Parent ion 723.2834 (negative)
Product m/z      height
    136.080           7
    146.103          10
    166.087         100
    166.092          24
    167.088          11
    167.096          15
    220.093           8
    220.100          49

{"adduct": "[2M-H]-", "formula": "C19H20F2N2O3", "fragments": "166.087 C9H12NO2-", "smiles": "C#CC(NC(=O)C1CC(=O)N(c2ccc(F)c(F)c2)C1)C1CCOCC1", "instrument": "Bruker timsTOF Pro 2", "collision_energy": "60 eV", "ccs": "262.9"}
